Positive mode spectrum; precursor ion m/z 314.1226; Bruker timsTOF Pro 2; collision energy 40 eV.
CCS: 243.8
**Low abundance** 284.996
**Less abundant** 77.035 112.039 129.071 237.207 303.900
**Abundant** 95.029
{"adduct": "[M+H]+", "neutral_mass": "313.1148", "precursor_ion": "C15H21FNO3S+", "formula": "C15H20FNO3S", "groups": "amide; benzene ring; aryl fluoride", "smiles": "CN(C(=O)c1cccc(F)c1)C1CCCCC1S(C)(=O)=O"}
